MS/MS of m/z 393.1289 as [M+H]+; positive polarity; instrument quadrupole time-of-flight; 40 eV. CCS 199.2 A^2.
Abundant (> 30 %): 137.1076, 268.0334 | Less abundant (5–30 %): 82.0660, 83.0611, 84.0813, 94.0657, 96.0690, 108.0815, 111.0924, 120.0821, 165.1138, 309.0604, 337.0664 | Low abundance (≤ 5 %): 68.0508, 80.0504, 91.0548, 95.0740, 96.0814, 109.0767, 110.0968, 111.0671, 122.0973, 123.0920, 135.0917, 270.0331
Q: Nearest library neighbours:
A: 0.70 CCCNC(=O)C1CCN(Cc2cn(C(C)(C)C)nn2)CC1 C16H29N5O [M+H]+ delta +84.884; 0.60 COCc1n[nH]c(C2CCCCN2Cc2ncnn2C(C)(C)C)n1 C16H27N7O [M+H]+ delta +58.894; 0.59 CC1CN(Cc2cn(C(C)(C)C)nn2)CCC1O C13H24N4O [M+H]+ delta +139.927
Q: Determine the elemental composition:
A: C18H25BrN4O
Q: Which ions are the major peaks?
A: 268.0334 C12H15BrNO+; 165.1138 C8H13N4+; 94.0657 C6H8N+
Q: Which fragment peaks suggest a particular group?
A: 84.0813 = tetrahydropyridinium (piperidine type)
Q: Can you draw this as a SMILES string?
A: O(c1cccc(Br)c1)C1CCN(Cc2cn(C(C)(C)C)nn2)CC1
